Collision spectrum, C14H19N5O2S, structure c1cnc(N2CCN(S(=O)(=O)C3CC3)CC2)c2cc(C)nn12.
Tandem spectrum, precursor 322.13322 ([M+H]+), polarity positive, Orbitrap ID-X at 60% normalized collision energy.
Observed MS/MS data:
strong (>30%): 149.08206 148.07423
medium (5-30%): 161.08215 68.04920 147.06650 134.07111 173.08232 175.09802
